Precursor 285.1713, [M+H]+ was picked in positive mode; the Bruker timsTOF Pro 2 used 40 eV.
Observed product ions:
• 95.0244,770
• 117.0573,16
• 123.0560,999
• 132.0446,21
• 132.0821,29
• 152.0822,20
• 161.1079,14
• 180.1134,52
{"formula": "C16H20N4O", "smiles": "c1ccc2c(c1)CN(C)CCN2C(=O)c1cnn(CC)c1"}
